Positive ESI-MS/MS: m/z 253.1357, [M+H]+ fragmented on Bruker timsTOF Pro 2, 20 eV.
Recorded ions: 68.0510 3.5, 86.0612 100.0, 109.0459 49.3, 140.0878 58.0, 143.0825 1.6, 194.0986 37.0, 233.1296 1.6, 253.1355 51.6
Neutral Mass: 252.1274
Precursor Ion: C13H18FN2O2+
Fragments: 140.0878 C8H11FN+, 109.0459 C7H6F+, 86.0612 C4H8NO+
Diagnostic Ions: 109.0459 = fluorobenzyl
Formula: C13H17FN2O2
Rdbe: 6
Groups: amide; alcohol; secondary amine; benzene ring; pyrrolidine; aryl fluoride
Smiles: CN(Cc1ccc(F)cc1)C(=O)C1CC(O)CN1
